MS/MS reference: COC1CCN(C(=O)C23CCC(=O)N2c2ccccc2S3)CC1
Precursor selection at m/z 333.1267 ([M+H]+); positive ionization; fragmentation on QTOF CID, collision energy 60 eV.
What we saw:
      M/Z     int %
===================
  84.0809         3
 104.0498         7
 109.0115        44
 110.0358         3
 136.0219         4
 148.0221        99
 150.0176         5
 162.0378       100
 164.0336         6
 190.0324        25
